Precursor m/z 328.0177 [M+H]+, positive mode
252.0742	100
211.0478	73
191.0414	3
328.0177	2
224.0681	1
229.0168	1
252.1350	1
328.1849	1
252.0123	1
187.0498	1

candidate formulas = C12H4F3N3O5 (+0.4 ppm), C13H8F3N3S2 (-2.3 ppm), C8H14N3O5PS2 (-2.5 ppm), C8H13Cl2F2NO6 (+5.0 ppm); 48 CHNOPSFCl formulas within 5 ppm
formula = C13H8F3N3S2
smiles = Cc1nnc(Sc2ccnc3cc(C(F)(F)F)ccc23)s1
instrument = Orbitrap ID-X
collision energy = NCE 30
